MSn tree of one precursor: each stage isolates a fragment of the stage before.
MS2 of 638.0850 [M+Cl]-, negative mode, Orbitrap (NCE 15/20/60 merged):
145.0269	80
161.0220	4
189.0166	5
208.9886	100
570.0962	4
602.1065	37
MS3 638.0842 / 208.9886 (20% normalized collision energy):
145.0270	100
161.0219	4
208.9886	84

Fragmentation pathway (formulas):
C27H23ClF6NO6S-, minus C20H19ClF3NO4 gives C7H4F3O2S-
Formula: C27H23F6NO6S
Name: Cintirorgon
Smiles: CC(C)(CC1CN(S(=O)(=O)c2cccc(C(F)(F)F)c2)c2cc(-c3cc(F)cc(OC(F)F)c3)ccc2O1)C(=O)O
